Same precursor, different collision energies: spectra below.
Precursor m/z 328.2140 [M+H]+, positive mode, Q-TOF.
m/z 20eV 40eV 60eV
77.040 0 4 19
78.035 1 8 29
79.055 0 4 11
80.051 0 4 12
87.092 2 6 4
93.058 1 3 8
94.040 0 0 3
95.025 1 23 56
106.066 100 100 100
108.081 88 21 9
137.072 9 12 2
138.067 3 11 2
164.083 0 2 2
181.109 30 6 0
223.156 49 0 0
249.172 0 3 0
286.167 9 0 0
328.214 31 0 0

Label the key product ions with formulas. 223.156 C11H19N4O+; 181.109 C8H13N4O+; 138.067 C6H8N3O+; 137.072 C7H9N2O+; 108.081 C7H10N+; 106.066 C7H8N+; 95.025 C4H3N2O+; 80.051 C5H6N+. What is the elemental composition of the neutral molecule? C18H25N5O. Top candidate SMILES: CC(c1cccnc1)N1CCN(C(=O)c2ccnn2C(C)C)CC1. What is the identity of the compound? 1-[1-(propan-2-yl)-1H-pyrazole-5-carbonyl]-4-[1-(pyridin-3-yl)ethyl]piperazine.
